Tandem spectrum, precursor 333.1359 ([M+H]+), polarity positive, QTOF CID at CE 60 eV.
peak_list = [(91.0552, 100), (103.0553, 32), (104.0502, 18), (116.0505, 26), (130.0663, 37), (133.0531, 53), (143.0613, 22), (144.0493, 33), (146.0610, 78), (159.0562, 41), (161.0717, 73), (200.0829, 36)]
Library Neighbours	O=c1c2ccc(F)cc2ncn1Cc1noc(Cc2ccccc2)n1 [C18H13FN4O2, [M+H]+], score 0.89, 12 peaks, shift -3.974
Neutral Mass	332.1273
Candidate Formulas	C13H18F2N4O4 (-3.0 ppm), C19H16N4O2 (+3.9 ppm), C11H20N6O4S (+5.9 ppm), C18H20O6 (+7.9 ppm), C10H26Cl2N6S (-9.2 ppm); 66 CHNOPSFCl formulas within 10 ppm
Formula	C19H16N4O2
Fragments	161.0717 C9H9N2O+, 159.0562 C9H7N2O+, 143.0613 C9H7N2+, 91.0552 C7H7+
Smiles	Cc1ccc2ncn(Cc3noc(Cc4ccccc4)n3)c(=O)c2c1
